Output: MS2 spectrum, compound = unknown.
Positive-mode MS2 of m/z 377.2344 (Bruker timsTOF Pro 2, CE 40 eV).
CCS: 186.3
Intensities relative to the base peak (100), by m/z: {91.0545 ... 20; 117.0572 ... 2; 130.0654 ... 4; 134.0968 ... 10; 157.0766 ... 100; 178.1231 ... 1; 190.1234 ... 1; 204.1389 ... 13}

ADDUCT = [M+H]+
NEUTRAL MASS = 376.2263
PRECURSOR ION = C23H29N4O+
FRAGMENTS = 204.1389 C13H18NO+, 157.0766 C10H9N2+, 134.0968 C9H12N+, 130.0654 C9H8N+, 91.0545 C7H7+
DIAGNOSTIC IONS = 91.0545 = benzyl/tropylium
FORMULA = C23H28N4O
RDBE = 12
GROUPS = secondary amine; tertiary amine; benzene ring; pyrazole
SMILES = c1ccc(CN2CCCOC(CNCc3ccn(-c4ccccc4)n3)C2)cc1
